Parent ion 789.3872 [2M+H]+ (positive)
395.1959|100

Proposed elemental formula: C23H26N2O4
MS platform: Bruker timsTOF Pro 2
CE: 20 eV
CCS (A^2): 284.4
